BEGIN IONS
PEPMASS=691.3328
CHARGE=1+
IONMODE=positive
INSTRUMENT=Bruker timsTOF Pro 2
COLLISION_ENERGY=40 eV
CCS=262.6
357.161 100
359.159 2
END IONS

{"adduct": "[2M+Na]+", "formula": "C18H26N2O2S"}
